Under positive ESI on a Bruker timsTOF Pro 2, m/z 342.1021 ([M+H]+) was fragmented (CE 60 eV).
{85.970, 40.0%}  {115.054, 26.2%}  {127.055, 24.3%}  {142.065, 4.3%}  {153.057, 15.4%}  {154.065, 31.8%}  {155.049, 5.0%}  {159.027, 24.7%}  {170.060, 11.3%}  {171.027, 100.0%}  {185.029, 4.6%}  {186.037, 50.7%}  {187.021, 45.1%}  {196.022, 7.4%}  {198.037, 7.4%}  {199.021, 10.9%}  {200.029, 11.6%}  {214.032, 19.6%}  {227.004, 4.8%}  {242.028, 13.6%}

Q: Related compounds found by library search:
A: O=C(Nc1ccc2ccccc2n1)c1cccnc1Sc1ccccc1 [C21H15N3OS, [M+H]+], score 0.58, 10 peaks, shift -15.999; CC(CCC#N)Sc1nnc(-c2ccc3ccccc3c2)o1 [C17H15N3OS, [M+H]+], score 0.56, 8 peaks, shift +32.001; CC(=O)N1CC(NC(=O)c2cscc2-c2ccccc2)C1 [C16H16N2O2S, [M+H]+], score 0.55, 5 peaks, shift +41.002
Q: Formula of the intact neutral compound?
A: C16H15N5O2S
Q: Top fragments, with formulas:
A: 242.028 C13H8NO2S+, 214.032 C12H8NOS+, 199.021 C12H7OS+, 198.037 C12H8NS+, 196.022 C12H6NS+, 187.021 C11H7OS+, 186.037 C11H8NS+, 171.027 C11H7S+
Q: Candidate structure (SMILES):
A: Cc1sc(NC(=O)c2cnnn2C)c(C(N)=O)c1-c1ccccc1
